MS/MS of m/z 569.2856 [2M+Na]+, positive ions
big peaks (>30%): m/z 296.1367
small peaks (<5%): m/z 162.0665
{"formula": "C15H19N3O2", "fragments": "296.1367 C15H19N3NaO2+", "name": "1-[(1H-imidazol-4-yl)methyl]-5-(3-methoxyphenyl)pyrrolidin-3-ol", "smiles": "COc1cccc(C2CC(O)CN2Cc2c[nH]cn2)c1", "instrument": "Bruker timsTOF Pro 2", "collision_energy": "20/40/60 eV combined", "ccs": "219.2"}
